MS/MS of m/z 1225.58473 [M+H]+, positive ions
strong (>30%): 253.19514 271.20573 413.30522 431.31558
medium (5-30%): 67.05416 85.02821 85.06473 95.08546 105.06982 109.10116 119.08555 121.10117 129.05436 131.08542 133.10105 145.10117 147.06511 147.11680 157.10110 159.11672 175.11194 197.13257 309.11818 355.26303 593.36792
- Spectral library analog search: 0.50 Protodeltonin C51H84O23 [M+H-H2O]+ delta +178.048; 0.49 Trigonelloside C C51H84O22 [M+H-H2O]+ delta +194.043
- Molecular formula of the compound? C57H92O28
- Compound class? Steroidal glycosides
- What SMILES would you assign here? CC1OC(OC2C(CO)OC(OC3CCC4(C)C(=CCC5C4CCC4(C)C5CC5OC6(CCC(C)(COC7OC(CO)C(O)C(O)C7O)O6)C(C)C54)C3)C(OC3OC(CO)C(O)C(OC4OC(CO)C(O)C(O)C4O)C3O)C2O)C(O)C(O)C1O
- Natural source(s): Avena sativa
- MS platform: Orbitrap ID-X, MSn scans merged into one pseudo-MS2
- Which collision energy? stepped or merged NCE 15/20/40/60
